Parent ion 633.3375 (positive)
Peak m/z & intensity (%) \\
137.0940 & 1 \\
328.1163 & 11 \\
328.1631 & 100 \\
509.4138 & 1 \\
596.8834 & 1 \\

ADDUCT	[2M+Na]+
NEUTRAL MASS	305.1739
FORMULA	C16H23N3O3
FRAGMENTS	328.1631 C16H23N3NaO3+
SMILES	OC1CC(NC(=O)c2c(C3CC3)cnn2C)C12CCOCC2
INSTRUMENT	Bruker timsTOF Pro 2
COLLISION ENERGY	20 eV
CCS	245.8
